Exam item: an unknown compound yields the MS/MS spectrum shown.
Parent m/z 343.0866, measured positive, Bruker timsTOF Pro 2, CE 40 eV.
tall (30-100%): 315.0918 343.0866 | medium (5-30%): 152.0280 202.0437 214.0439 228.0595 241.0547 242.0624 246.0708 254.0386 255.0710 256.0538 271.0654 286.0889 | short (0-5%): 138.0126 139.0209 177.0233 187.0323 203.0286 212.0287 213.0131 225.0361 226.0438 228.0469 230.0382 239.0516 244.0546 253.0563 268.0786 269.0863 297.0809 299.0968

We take [M+H]+, so the intact neutral weighs 343.0866 - 1.0073 = 342.0793 Da.
Candidates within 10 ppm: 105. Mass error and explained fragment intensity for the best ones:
C9H20ClN6O2PS -0.4 ppm, 79%
C9H19F4N2O3PS +0.9 ppm, 83%
C10H13F3N4O6 +1.8 ppm, 83%
C16H14N4O3S +1.9 ppm, 91%
Top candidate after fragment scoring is C16H14N4O3S at +1.9 ppm with RDBE 12.
Assign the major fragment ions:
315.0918 C15H15N4O2S+, loss of carbon monoxide (CO)
297.0809 C15H13N4OS+, loss of formic acid (or H2O + CO) (CH2O2)
286.0889 C14H14N4OS+, loss of C2HO2
271.0654 C13H11N4OS+, loss of C3H4O2
256.0538 C13H10N3OS+, loss of C3H5NO2
255.0710 C13H11N4S+, loss of C3H4O3
254.0386 C13H8N3OS+, loss of C3H7NO2
241.0547 C12H9N4S+, loss of C4H6O3
214.0439 C11H8N3S+, loss of C5H7NO3
Fragment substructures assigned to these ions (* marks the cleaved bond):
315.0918 *CN(CC(*)C(=O)O)c1ncnc2c(-c3ccccc3)nsc12
297.0809 *C1CN(c2ncnc3c(-c4ccccc4)nsc23)CCO1
286.0889 *CN(CCO*)c1ncnc2c(-c3ccccc3)nsc12
271.0654 *OCCN(*)c1ncnc2c(-c3ccccc3)nsc12
The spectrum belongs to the C16H14N4O3S compound O=C(O)C1CN(c2ncnc3c(-c4ccccc4)nsc23)CCO1.
